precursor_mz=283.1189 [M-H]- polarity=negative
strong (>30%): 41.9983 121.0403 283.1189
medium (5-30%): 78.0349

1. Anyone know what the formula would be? C15H16N4O2
2. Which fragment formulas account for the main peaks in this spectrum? 121.0403 C6H5N2O-, 78.0349 C5H4N-, 41.9983 CNO-
3. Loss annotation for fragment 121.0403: C9H10N2O
4. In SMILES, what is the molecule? C(C)(CNC(=O)c1cccnc1)NC(=O)c1cccnc1
5. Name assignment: Nicaraven
6. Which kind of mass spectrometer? Orbitrap ID-X, MSn scans merged into one pseudo-MS2
7. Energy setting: merged NCE 20/30/40/60
